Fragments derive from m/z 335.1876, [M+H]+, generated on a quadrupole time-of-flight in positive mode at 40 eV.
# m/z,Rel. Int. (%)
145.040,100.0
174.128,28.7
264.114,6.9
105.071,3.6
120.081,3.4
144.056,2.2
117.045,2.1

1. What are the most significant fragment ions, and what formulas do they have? 264.114 C16H14N3O+; 174.128 C12H16N+; 145.040 C8H5N2O+
2. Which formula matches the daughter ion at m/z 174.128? C12H16N+
3. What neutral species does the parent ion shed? C4H9N (pyrrolidine) to 264.114
4. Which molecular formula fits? C20H22N4O
5. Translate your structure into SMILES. O=C(NC(CN1CCCC1)c1ccccc1)c1c[nH]c2ncccc12
